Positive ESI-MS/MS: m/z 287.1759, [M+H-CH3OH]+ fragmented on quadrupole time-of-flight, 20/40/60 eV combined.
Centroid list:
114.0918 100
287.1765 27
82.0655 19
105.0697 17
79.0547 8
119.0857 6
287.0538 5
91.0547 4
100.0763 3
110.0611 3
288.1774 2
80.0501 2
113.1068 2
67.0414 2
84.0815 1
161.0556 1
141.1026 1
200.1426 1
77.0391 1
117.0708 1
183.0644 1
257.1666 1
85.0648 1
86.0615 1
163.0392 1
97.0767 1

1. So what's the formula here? C18H26N2O3
2. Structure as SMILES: CNC(=O)C1(COC)CCCN1C(=O)CCc1ccccc1C
3. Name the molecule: 2-(methoxymethyl)-N-methyl-1-[3-(2-methylphenyl)propanoyl]pyrrolidine-2-carboxamide
